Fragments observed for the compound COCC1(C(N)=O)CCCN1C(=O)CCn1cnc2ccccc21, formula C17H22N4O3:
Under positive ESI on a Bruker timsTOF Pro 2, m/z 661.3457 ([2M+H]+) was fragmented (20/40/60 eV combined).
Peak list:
peak_list:
  - [168.1018, 2.3]
  - [213.1255, 5.0]
  - [331.1764, 100.0]
